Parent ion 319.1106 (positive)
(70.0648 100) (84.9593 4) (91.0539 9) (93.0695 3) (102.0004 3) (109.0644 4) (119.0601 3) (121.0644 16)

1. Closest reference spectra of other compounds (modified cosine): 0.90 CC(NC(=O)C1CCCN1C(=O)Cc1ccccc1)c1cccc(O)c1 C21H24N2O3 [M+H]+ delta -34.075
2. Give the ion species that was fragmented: [M+H]+
3. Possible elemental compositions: C13H22ClF3OS (+0.4 ppm), C16H18N2O3S (-1.5 ppm), C10H19N6O2PS (+1.7 ppm), C12H21ClF2O5 (-3.9 ppm), C16H21ClF2S (+4.0 ppm); 34 CHNOPSFCl formulas within 5 ppm
4. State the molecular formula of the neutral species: C16H18N2O3S
5. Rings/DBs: 9
6. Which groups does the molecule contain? amide; methoxy; benzene ring; pyrrolidine; thiazole
7. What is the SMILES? COc1ccccc1CC(=O)N1CCC(Oc2nccs2)C1
8. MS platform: Orbitrap ID-X
9. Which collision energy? 60% (normalized)
